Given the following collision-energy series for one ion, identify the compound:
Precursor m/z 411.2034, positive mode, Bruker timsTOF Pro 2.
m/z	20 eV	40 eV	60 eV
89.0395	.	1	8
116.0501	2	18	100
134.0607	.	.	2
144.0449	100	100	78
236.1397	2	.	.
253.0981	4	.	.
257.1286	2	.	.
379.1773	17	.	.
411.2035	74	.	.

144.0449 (C9H6NO+) dominates at low energy and 116.0501 (C8H6N+) at high energy.
Question: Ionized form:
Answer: [M+H]+
Question: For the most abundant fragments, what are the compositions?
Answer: 379.1773 C21H23N4O3+; 144.0449 C9H6NO+; 116.0501 C8H6N+
Question: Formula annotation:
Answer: C22H26N4O4
Question: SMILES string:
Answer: COC1(c2nc(C3CCOCC3)no2)CCN(C(=O)c2cccc3cc[nH]c23)CC1
